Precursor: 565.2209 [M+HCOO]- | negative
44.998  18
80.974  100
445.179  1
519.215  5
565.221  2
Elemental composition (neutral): C28H37ClO7
Which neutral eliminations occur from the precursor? CH2O2 (formic acid from the adduct) to 519.215
What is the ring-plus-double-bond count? 10
Name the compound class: Steroids and steroid derivatives / Pregnane steroids
2D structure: CCC(=O)OCC(=O)C1(OC(=O)CC)C(C)CC2C3CCC4=CC(=O)C=CC4(C)C3(Cl)C(O)CC21C
Identified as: Beclomethasone dipropionate
MS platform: Orbitrap ID-X
Which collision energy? NCE 15
